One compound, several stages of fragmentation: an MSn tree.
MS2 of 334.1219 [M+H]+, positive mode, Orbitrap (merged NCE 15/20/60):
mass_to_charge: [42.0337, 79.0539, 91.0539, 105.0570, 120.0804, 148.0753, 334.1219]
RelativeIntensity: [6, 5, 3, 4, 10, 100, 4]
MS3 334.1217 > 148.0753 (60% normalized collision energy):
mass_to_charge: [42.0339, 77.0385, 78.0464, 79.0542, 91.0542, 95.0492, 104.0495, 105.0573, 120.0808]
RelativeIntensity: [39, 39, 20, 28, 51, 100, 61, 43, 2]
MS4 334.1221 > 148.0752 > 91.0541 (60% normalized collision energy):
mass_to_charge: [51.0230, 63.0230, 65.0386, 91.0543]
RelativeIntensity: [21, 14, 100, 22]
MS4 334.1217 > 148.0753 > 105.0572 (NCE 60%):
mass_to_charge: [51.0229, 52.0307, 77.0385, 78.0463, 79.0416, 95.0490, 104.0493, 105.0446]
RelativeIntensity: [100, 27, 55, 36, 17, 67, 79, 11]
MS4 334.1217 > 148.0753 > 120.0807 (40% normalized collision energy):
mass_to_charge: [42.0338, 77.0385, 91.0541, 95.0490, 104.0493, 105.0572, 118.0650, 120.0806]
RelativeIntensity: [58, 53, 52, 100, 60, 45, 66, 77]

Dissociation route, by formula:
C16H20N3O3S+ -(C7H10N2O2S)-> C9H10NO+ -(C2H3NO)-> C7H7+
C16H20N3O3S+ -(C7H10N2O2S)-> C9H10NO+ -(C2H3O)-> C7H7N+
C16H20N3O3S+ -(C7H10N2O2S)-> C9H10NO+ -(CO)-> C8H10N+
FORMULA	C16H19N3O3S
SMILES	CCOC(=O)c1sc(NC(=O)c2ccc(N(C)C)cc2)nc1C
